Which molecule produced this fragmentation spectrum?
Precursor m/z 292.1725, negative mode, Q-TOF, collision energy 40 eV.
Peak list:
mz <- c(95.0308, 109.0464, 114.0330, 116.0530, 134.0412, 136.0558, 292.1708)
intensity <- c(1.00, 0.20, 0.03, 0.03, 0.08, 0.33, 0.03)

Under [M-H]-, neutral M equals 292.1725 + 1.0073 = 293.1798 Da.
Candidates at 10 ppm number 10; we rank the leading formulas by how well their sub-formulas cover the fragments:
C17H24FNO2 +2.3 ppm, 98%
C10H24FN7S -0.1 ppm, 73%
C10H21F2N7O +7.5 ppm, 73%
C12H27N3O3S +8.4 ppm, 28%
Fragment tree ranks C17H24FNO2 first (+2.3 ppm, RDBE 6).
Main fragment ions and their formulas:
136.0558 C8H7FN-, loss of C9H16O2
134.0412 C8H5FN-, loss of C9H18O2
109.0464 C7H6F-, loss of C10H17NO2
95.0308 C6H4F-, loss of C11H19NO2
Possible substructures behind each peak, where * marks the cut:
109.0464 *Cc1ccc(F)cc1*
95.0308 *c1ccc(F)cc1*
Match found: C17H24FNO2 / CC(C)C1(C)CCN(Cc2ccc(F)cc2C(=O)O)CC1
